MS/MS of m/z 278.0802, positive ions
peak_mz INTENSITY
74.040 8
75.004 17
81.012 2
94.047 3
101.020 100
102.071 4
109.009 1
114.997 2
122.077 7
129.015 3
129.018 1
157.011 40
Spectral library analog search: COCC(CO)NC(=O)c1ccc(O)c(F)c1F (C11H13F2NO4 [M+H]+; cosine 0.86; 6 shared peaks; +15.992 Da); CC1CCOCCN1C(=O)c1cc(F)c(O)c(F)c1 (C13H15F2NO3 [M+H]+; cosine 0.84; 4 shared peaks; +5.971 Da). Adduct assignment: [M+H]+. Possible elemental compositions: C12H11F4NO2 (+1.2 ppm), C10H11N7OS (-6.0 ppm), C9H12FN3O6 (+6.9 ppm), C14H12FNO4 (-7.6 ppm); 37 CHNOPSFCl formulas within 10 ppm. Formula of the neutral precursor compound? C12H11F4NO2. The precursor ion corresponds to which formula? C12H12F4NO2+. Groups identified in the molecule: amide; phenol; benzene ring; aryl fluoride. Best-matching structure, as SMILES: O=C(c1c(O)cc(F)cc1F)N(CC(F)F)C1CC1. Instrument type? Bruker timsTOF Pro 2. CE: 60 eV. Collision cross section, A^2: 149.5.
